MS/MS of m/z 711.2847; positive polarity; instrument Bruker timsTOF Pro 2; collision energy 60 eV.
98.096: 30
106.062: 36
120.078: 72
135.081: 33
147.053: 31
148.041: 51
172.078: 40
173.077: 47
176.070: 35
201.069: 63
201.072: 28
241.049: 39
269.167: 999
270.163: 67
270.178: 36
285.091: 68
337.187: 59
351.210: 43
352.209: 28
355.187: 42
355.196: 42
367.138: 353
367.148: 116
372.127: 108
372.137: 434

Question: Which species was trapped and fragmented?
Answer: [2M+Na]+
Question: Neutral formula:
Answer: C17H20N4O4
Question: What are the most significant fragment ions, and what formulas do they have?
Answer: 176.070 C10H10NO2+, 148.041 C8H6NO2+, 147.053 C6H8N2NaO+, 106.062 C5H9NNa+
Question: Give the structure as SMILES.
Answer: CC1OCCN(C(=O)c2cc(C3CC3)no2)C1c1nc(C2CC2)no1
